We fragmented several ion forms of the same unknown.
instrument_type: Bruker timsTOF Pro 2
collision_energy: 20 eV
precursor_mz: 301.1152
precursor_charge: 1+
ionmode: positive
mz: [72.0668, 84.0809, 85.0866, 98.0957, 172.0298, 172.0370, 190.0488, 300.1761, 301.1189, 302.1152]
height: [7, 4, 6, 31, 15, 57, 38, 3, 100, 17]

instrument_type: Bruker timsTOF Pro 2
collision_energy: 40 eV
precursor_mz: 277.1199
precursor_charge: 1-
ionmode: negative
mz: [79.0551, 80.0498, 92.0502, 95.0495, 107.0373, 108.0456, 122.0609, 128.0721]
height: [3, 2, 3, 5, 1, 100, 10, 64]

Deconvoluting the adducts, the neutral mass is 278.1260 from 301.1152 as [M+Na]+, 278.1272 from 277.1199 as [M-H]-.
{"formula": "C14H18N2O4", "fragments": "from the [M+Na]+ precursor, 190.0488 C10H8NO3+; 172.0370 C8H7NNaO2+; 98.0957 C6H12N+; 84.0809 C5H10N+", "smiles": "Cc1ccn(CC(=O)NC(CC2CC2)C(=O)O)c(=O)c1"}
